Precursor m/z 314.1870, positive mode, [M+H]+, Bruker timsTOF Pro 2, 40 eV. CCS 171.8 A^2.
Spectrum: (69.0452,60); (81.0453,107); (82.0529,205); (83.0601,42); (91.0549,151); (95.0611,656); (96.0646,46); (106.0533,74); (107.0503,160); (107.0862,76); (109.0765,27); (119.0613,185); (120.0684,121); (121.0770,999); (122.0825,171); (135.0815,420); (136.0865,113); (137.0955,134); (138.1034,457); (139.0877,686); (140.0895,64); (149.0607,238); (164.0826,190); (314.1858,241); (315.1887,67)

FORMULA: C18H23N3O2
GROUPS: amide; benzene ring; imidazole
SMILES: c1cccc(OCC)c1CCC(=O)NC1CCc2nccn2C1
